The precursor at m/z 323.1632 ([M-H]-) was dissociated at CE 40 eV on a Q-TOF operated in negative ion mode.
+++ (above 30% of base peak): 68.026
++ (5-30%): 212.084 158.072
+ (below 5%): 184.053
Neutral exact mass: 324.1699. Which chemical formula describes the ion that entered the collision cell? C17H19N6O-. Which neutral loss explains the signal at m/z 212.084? C5H9N3. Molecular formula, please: C17H20N6O. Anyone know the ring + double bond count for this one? 11. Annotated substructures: amide, benzene ring, pyrazole. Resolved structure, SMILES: CC(C)n1nc(-c2ccccc2)cc1NC(=O)CCn1cncn1.
